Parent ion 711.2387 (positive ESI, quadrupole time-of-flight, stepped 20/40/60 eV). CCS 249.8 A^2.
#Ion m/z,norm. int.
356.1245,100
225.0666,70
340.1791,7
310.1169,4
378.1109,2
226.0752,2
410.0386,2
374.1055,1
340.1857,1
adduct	[2M+H]+
formula	C18H17N3O5
fragments	356.1245 C18H18N3O5+; 310.1169 C17H16N3O3+; 225.0666 C13H9N2O2+
smiles	O=C(Nc1cccc(C(=O)N2CCOC(C(=O)O)C2)c1)c1cccnc1
